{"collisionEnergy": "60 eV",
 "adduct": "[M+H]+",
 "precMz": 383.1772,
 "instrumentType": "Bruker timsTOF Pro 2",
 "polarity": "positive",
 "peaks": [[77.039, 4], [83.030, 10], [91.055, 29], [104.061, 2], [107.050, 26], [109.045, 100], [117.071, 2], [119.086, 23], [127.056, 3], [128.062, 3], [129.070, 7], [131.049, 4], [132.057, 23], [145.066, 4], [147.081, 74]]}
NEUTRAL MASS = 382.1693
PRECURSOR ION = C22H24FN2O3+
DIAGNOSTIC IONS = 109.045 = fluorobenzyl
FORMULA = C22H23FN2O3
GROUPS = amide, lactam, phenol, benzene ring, piperazine, aryl fluoride
SMILES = O=C1CN(C(=O)C2CCCc3c(O)cccc32)CCN1Cc1cccc(F)c1
